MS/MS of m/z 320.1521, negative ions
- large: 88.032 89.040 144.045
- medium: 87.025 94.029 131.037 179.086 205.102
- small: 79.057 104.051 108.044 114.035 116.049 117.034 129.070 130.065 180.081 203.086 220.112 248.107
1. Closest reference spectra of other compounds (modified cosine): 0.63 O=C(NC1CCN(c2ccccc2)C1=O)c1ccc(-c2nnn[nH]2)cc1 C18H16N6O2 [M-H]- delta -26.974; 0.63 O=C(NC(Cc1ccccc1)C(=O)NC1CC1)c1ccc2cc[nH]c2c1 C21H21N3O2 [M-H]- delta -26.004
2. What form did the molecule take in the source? [M-H]-
3. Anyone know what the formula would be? C18H19N5O
4. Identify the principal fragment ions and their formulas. 220.112 C16H14N-, 144.045 C9H6NO-, 89.040 C7H5-, 88.032 C7H4-, 87.025 C7H3-
5. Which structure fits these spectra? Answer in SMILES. Cc1ccc(CN(C)C(=O)c2ccc(-c3nnn[nH]3)cc2)c(C)c1
6. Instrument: Bruker timsTOF Pro 2
7. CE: 60 eV
8. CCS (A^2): 190.8
